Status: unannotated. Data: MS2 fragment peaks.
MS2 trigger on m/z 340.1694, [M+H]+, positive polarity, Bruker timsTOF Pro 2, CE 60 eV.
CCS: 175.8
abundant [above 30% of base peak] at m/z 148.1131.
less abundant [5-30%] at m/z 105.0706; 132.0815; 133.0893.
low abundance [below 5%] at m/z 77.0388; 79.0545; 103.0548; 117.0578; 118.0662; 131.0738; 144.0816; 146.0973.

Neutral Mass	339.1617
Fragments	148.1131 C10H14N+; 133.0893 C9H11N+; 132.0815 C9H10N+; 105.0706 C8H9+
Formula	C16H25N3O3S
Smiles	Cc1cccc(C)c1N1CCN(S(=O)(=O)N2CCOCC2)CC1
